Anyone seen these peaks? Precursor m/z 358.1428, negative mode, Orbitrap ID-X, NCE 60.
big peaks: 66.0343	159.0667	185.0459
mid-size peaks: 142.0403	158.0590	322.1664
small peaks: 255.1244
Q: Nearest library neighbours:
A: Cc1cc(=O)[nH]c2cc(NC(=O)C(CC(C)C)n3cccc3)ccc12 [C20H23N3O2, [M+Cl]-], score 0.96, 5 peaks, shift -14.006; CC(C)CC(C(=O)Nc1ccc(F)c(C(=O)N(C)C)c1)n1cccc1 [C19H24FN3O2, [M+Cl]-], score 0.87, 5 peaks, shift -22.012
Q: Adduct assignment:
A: [M+Cl]-
Q: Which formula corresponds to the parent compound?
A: C18H21N5O
Q: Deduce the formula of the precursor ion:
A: C18H21ClN5O-
Q: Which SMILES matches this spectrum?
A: CC(C)CC(C(=O)Nc1cccc(-c2ncn[nH]2)c1)n1cccc1
